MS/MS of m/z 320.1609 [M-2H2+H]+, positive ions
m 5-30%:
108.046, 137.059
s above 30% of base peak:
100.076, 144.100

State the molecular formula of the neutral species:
C16H25N3O4
Composition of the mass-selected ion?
C16H22N3O4+
Annotated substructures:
lactam; alcohol; tertiary amine; piperazine; morpholine; furan
What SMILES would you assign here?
Cc1ccc(N2CCN(CC(O)CN3CCOCC3)CC2=O)o1
Instrument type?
Bruker timsTOF Pro 2
Energy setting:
60 eV
CCS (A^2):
144.5
